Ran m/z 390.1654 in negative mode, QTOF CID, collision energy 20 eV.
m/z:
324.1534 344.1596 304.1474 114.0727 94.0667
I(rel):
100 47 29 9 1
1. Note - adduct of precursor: [M+HCOO]-
2. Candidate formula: C16H22F3N3O2
3. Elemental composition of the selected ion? C17H23F3N3O4-
4. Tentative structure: CCC(CNC(=O)c1cncc(N2CCOCC2)c1)CC(F)(F)F
5. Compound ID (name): N-(2-ethyl-4,4,4-trifluorobutyl)-5-(morpholin-4-yl)pyridine-3-carboxamide
